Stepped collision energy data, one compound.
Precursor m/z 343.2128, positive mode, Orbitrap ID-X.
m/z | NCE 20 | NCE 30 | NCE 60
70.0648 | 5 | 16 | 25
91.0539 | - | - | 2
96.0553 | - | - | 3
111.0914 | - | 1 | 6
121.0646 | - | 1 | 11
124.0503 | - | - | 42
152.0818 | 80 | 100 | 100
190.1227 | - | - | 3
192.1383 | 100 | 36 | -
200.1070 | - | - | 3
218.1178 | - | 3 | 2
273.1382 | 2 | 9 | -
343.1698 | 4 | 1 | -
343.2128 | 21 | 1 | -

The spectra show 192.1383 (C12H18NO+) as the strongest signal at low energy, with 152.0818 (C7H10N3O+) taking its place at high energy.
- Precursor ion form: [M+H]+
- Exercise: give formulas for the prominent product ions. 192.1383 C12H18NO+, 152.0818 C7H10N3O+, 124.0503 C5H6N3O+, 121.0646 C8H9O+, 70.0648 C4H8N+
- Predicted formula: C19H26N4O2
- Structure, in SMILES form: C1(Cc2cccc(OC)c2)CCCN1C(=O)Nc1cc(CC)nn1C
